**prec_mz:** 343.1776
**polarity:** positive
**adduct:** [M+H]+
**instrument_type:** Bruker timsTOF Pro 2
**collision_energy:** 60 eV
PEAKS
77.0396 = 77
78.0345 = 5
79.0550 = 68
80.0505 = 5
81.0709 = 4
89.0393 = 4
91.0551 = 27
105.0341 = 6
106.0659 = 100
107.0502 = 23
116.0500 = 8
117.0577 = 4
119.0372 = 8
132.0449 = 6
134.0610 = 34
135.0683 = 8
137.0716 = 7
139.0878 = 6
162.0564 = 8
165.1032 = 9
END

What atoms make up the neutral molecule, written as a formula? C18H22N4O3
Can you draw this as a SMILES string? Cc1nnc(C2CCCN(C(=O)c3cc(C4CC4)[nH]c(=O)c3)C2C)o1
